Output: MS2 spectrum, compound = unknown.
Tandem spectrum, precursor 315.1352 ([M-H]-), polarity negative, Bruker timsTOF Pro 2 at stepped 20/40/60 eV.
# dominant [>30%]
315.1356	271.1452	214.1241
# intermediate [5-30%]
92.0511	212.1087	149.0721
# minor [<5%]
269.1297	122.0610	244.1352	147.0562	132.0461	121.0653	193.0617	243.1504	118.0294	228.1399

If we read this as [M-H]-, the neutral should be 315.1352 + 1.0073 = 316.1425 Da.
We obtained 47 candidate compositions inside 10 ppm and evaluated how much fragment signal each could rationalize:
C17H20N2O4 +0.5 ppm, 100%
C12H21ClN6O2 +3.2 ppm, 98%
C11H21N6O3P +3.8 ppm, 100%
C10H17FN8O3 +5.4 ppm, 100%
Parsimony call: C17H20N2O4 (+0.5 ppm, RDBE 9) beats C11H21N6O3P, which covers the fragments equally but needs more heteroatom kinds.
Product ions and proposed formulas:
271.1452 C16H19N2O2-, loss of carbon dioxide (CO2)
269.1297 C16H17N2O2-, loss of formic acid (or H2O + CO) (CH2O2)
244.1352 C15H18NO2-, loss of C2HNO2
214.1241 C14H16NO-, loss of C3H3NO3
212.1087 C14H14NO-, loss of C3H5NO3
149.0721 C8H9N2O-, loss of C9H10O3
122.0610 C7H8NO-, loss of C10H11NO3
92.0511 C6H6N-, loss of C11H13NO4
Fragment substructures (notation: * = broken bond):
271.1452 *CNC(=O)c1ccc(NC(=O)CC2=CCCCC2)cc1
269.1297 *CNC(=O)c1ccc(NC(=O)CC2=CCCCC2)cc1
244.1352 *C(=O)c1ccc(NC(=O)CC2=CCCCC2)cc1
214.1241 *c1ccc(NC(=O)CC2=CCCCC2)cc1
Compound: 2-({4-[2-(cyclohex-1-en-1-yl)acetamido]phenyl}formamido)acetic acid. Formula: C17H20N2O4. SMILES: O=C(O)CNC(=O)c1ccc(NC(=O)CC2=CCCCC2)cc1.
